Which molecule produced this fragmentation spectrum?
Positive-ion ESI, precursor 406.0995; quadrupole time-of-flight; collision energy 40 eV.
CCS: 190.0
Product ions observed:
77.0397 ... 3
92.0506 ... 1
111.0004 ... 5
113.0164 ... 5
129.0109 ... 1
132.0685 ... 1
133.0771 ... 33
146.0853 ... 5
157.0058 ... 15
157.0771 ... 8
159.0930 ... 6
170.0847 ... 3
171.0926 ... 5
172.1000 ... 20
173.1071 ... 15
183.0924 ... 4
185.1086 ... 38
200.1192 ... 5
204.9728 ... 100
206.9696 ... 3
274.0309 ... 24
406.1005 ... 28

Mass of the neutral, [M+H]+ basis: 406.0995 - 1.0073 = 405.0922 Da
Elemental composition C19H20ClN3O3S (+2.1 ppm, RDBE 11), picked from 191 formulas within 10 ppm.
Diagnostic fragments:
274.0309 C11H13ClNO3S+, loss of C8H8N2
204.9728 C7H6ClO3S+, loss of C12H15N3
183.0924 C12H11N2+, loss of C7H10ClNO3S
173.1071 C11H13N2+, loss of C8H8ClNO3S
172.1000 C11H12N2+, loss of C8H9ClNO3S
So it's COc1cc(Cl)ccc1S(=O)(=O)N1CCCC1c1nc2ccccc2n1C, which fits C19H20ClN3O3S.
